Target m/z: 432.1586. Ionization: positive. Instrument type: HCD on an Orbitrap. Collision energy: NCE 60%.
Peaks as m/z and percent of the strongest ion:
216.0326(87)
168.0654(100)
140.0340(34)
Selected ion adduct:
[M+H]+
So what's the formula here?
C21H25N3O5S
Common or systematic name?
ETHYL 4-{[2-(2,3-DIHYDRO-1H-INDOLE-1-CARBONYL)PYRROLIDIN-1-YL]SULFONYL}-1-METHYL-1H-PYRROLE-2-CARBOXYLATE
SMILES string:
CCOC(=O)c1cc(S(=O)(=O)N2CCCC2C(=O)N2CCc3ccccc32)cn1C
